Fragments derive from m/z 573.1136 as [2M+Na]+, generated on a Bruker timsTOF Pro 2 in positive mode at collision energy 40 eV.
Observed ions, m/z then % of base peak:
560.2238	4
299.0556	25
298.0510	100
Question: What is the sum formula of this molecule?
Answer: C14H13NO3S
